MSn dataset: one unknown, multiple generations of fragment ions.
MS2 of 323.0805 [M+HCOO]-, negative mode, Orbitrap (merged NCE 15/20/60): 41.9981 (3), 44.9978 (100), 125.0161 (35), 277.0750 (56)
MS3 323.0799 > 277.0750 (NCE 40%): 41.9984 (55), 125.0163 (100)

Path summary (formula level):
C15H16ClN2O4- -(CH2O2)-> C14H14ClN2O2-
{"formula": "C14H15ClN2O2", "smiles": "Cc1noc(C)c1CNC(=O)Cc1cccc(Cl)c1"}
